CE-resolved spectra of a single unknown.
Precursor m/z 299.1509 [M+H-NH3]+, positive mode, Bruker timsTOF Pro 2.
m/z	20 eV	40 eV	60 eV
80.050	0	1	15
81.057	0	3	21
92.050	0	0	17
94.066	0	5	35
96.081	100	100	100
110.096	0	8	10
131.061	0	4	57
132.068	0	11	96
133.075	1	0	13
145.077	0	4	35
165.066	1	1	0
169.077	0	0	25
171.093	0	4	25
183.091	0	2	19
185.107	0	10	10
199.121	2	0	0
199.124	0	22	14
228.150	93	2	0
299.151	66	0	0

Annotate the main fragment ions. 228.150 C14H18N3+, 199.124 C13H15N2+, 185.107 C12H13N2+, 183.091 C12H11N2+, 171.093 C11H11N2+, 169.077 C11H9N2+, 145.077 C9H9N2+, 132.068 C8H8N2+
Elemental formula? C16H21N5O2
Connectivity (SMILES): NC(=O)NC(=O)CN1CCC(Cc2nc3ccccc3[nH]2)CC1
